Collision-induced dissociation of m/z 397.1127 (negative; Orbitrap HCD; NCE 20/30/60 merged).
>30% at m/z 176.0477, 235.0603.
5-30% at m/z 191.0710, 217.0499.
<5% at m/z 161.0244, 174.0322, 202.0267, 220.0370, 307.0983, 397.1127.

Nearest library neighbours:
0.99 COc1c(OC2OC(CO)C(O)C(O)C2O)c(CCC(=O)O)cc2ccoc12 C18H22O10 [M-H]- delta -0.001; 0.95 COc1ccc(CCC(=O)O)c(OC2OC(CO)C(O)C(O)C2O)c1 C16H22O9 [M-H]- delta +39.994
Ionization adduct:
[M-H]-
Neutral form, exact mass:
398.1213
Which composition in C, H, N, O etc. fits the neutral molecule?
C18H22O10
Class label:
Organic oxygen compounds > Organooxygen compounds > Carbohydrates and carbohydrate conjugates
What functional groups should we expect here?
carboxylic acid, alcohol, methoxy, glycoside, benzene ring, furan
Name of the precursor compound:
5-Benzofuranpropanoic acid, 4-(beta-D-glucopyranosyloxy)-6-methoxy-
What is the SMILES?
COc1cc2occc2c(OC2OC(CO)C(O)C(O)C2O)c1CCC(=O)O
